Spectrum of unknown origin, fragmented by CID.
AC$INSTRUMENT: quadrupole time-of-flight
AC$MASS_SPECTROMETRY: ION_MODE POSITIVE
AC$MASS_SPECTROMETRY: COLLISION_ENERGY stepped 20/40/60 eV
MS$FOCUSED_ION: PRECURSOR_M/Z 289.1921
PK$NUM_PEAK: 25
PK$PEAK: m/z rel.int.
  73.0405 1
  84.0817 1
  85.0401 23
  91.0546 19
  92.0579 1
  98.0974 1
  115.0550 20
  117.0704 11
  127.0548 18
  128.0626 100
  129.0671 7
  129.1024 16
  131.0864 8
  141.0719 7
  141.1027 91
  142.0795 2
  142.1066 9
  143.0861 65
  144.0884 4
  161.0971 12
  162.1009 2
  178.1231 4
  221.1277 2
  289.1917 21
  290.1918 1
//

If [M+H]+ is correct, the neutral compound is 289.1921 - 1.0073 = 288.1848 Da.
Candidates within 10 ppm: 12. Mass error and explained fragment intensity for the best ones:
C17H24N2O2 +3.6 ppm, 95%
C12H22F2N6 -8.9 ppm, 54%
C10H21FN8O +9.0 ppm, 82%
Top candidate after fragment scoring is C17H24N2O2 at +3.6 ppm with RDBE 7.
Fragment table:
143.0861 C11H11+, loss of C6H14N2O2
141.1027 C7H13N2O+, loss of C10H12O
128.0626 C10H8+, loss of C7H17N2O2
127.0548 C10H7+, loss of C7H18N2O2
115.0550 C9H7+, loss of C8H18N2O2
91.0546 C7H7+, loss of C10H18N2O2; benzyl/tropylium
85.0401 C3H5N2O+, loss of C14H20O
Interpreted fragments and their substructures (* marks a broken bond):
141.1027 *CNC(=O)NCC1CC1C
91.0546 *C(*)c1ccccc1
85.0401 *CNC(=O)NC*
Final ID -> CC1CC1CNC(=O)NCC1CCOC1c1ccccc1 | C17H24N2O2
